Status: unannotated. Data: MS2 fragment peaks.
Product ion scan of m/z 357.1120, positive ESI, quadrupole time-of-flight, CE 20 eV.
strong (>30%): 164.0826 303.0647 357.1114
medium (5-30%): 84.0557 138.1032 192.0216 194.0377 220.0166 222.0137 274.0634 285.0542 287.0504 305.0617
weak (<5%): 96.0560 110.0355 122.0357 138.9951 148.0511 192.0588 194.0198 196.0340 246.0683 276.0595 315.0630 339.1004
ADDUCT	[M+H]+
FORMULA	C18H17ClN4O2
SMILES	O=C(Cc1coc(-c2ccc(Cl)cc2)n1)Nc1ccnn1CC1CC1
